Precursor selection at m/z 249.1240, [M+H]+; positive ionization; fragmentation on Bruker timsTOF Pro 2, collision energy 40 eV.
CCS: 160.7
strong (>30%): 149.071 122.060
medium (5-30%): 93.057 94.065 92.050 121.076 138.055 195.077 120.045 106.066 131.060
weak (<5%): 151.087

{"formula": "C13H16N2O3", "groups": "carboxylic acid; amide; pyridine", "smiles": "Cc1cncc(C(=O)N(CC(=O)O)CC2CC2)c1"}
